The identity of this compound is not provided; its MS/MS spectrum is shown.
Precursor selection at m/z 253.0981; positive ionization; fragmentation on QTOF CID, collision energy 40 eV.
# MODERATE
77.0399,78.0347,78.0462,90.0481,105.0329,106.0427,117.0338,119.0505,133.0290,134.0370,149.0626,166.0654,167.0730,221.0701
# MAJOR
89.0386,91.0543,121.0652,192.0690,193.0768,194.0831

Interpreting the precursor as [M+H-H2O]+ gives M = 253.0981 + 17.0033, i.e. 270.1014 Da.
Even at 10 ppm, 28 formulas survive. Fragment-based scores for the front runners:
C12H15FN2O4 -0.7 ppm, 92%
C15H14N2O3 +3.5 ppm, 97%
C9H15N6O2P +7.3 ppm, 97%
C8H11FN8O2 +9.2 ppm, 97%
Candidate C15H14N2O3 preferred (+3.5 ppm, RDBE 10); candidates such as C9H15N6O2P achieve the same coverage only with more heteroatom kinds.
Main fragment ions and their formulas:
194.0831 C13H10N2+, loss of C2H3O2
193.0768 C13H9N2+, loss of C2H4O2
192.0690 C13H8N2+, loss of C2H5O2
121.0652 C8H9O+, loss of C7H4N2O
91.0543 C7H7+, loss of C8H6N2O2
Q: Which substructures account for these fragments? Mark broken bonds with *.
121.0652 *C(=O)c1ccc(C)c(*)c1
91.0543 *c1ccc(C)c(*)c1
Match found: C15H14N2O3 / COC(=O)c1ccc(C)c(NC(=O)c2ccccn2)c1
